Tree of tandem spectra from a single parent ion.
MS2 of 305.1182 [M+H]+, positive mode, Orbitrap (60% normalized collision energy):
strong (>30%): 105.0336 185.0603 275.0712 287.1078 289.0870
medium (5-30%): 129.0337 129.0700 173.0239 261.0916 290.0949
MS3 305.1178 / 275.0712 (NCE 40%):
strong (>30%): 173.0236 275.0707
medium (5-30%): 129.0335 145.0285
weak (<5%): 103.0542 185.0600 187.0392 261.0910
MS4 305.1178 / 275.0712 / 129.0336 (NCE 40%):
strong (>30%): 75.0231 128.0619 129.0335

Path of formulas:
C20H17O3+, minus C2H6 gives C18H11O3+
{"formula": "C20H16O3", "class": "Phenylpropanoids and polyketides > Flavonoids > Pyranoflavonoids", "smiles": "c12c(ccc3c(=O)cc(-c4ccccc4)oc13)OC(C)(C)C=C2", "name": "8,8-Dimethyl-2-phenyl-4H,8H-benzo(1,2-b:3,4-b')dipyran-4-one", "reported_from": "Lonchocarpus subglaucescens"}
